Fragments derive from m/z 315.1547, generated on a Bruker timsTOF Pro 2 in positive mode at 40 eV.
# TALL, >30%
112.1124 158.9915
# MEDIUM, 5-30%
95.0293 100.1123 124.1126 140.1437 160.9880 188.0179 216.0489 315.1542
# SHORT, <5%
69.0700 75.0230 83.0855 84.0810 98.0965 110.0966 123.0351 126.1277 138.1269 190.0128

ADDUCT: [M+H]+
FORMULA: C15H23FN2O2S
RDBE: 5
SMILES: O=S(=O)(NCCCN1CCCC(C)C1)c1ccc(F)cc1
